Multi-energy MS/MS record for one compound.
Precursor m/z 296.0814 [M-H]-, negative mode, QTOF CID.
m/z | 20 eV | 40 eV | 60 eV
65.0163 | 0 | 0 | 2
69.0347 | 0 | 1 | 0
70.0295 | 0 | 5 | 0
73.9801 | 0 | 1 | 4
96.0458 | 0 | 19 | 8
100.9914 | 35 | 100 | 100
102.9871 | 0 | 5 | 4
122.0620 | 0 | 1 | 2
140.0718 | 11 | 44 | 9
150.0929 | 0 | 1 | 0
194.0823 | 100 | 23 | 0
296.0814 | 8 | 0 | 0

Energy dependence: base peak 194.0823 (C10H12NO3-) at low CE -> 100.9914 (C3H2ClN2-) at high CE.
fragments	194.0823 C10H12NO3-; 140.0718 C7H10NO2-; 100.9914 C3H2ClN2-; 96.0458 C5H6NO-
formula	C13H16ClN3O3
name	7-[3-(4-chloro-1H-pyrazol-1-yl)propanoyl]-7-azabicyclo[2.2.1]heptane-2-carboxylic acid
smiles	n1cc(Cl)cn1CCC(=O)N1C2CCC1C(C(=O)O)C2
